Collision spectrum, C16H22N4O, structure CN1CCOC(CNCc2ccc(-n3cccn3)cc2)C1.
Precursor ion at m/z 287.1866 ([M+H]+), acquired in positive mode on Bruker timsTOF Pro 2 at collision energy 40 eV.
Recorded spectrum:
MZ, I
103.0547, 0.04
127.0548, 0.05
128.0624, 0.10
130.0657, 0.13
157.0766, 1.00
